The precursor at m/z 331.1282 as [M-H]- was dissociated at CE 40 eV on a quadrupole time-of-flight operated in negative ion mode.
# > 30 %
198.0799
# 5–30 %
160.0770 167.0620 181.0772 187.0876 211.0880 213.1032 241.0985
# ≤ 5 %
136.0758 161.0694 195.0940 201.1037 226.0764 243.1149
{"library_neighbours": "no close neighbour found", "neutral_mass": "332.1348", "candidate_formulas": "C15H19F3N2O3 (+2.1 ppm), C9H21FN4O8 (+3.4 ppm), C11H26FN2O4PS (+6.0 ppm); 59 CHNOPSFCl formulas within 10 ppm", "formula": "C15H19F3N2O3", "fragments": "213.1032 C13H13N2O-, 211.0880 C13H11N2O-, 201.1037 C12H13N2O-, 198.0799 C12H10N2O-, 187.0876 C11H11N2O-, 160.0770 C10H10NO-, 136.0758 C8H10NO-", "rdbe": "6", "name": "N-[3-(methoxymethyl)phenyl]-4-(2,2,2-trifluoroethyl)morpholine-3-carboxamide", "smiles": "COCc1cccc(NC(=O)C2COCCN2CC(F)(F)F)c1"}
